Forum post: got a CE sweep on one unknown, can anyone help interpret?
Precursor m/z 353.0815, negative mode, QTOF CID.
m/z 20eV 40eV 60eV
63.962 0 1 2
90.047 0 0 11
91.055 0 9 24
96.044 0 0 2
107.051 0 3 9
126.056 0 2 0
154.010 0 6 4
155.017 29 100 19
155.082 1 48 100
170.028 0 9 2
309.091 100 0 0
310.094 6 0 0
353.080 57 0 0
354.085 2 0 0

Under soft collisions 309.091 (C14H17N2O4S-) leads; under hard collisions 155.082 (C7H11N2O2-) leads.
adduct	[M-H]-
fragments	309.091 C14H17N2O4S-, 155.082 C7H11N2O2-, 155.017 C7H7O2S-, 91.055 C7H7-, 90.047 C7H6-
formula	C15H18N2O6S
name	rac-4-{[(4aR,8aR)-3-oxo-octahydro-2H-pyrido[4,3-b][1,4]oxazin-6-yl]sulfonyl}-2-methylbenzoic acid
smiles	Cc1cc(S(=O)(=O)N2CCC3OCC(=O)NC3C2)ccc1C(=O)O
